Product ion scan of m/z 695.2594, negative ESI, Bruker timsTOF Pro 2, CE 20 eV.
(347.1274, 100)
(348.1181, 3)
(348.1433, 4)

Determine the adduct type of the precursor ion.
[2M-H]-
Elemental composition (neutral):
C18H16N6O2
What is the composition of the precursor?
C36H31N12O4-
